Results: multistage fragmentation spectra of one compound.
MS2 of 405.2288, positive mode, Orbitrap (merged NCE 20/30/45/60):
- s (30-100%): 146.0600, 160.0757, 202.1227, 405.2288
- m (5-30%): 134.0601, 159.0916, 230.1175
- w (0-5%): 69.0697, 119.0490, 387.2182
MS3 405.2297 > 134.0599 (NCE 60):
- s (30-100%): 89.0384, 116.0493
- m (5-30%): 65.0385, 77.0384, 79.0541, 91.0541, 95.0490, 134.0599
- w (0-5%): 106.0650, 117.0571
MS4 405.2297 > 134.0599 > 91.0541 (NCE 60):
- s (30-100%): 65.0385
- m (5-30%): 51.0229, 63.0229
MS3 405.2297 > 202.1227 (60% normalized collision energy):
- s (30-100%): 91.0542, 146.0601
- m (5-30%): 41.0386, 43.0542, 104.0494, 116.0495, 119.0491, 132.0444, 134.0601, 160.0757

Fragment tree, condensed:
C24H29N4O2+ -(C16H21N3O)-> C8H8NO+ -(CHNO)-> C7H7+
C24H29N4O2+ -(C11H13N3O)-> C13H16NO+
adduct: [M+H]+
formula: C24H28N4O2
name: N-[3-(1H-benzimidazol-2-yl)propyl]-4-methyl-2-(1-oxo-1,3-dihydro-2H-isoindol-2-yl)pentanamide
smiles: C(C(C)C)C(C(=O)NCCCc1nc2ccccc2[nH]1)N1Cc2ccccc2C1=O
